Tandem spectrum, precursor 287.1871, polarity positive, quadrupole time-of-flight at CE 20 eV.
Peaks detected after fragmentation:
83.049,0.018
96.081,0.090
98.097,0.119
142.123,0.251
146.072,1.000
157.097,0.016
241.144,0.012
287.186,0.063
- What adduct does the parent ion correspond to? [M+H]+
- Formula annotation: C16H22N4O
- Fragment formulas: 146.072 C8H8N3+; 142.123 C8H16NO+; 98.097 C6H12N+; 96.081 C6H10N+
- List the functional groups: secondary amine, benzene ring
- What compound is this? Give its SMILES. c1cccc(-n2cnnc2CNCC2CC(OCC)C2)c1
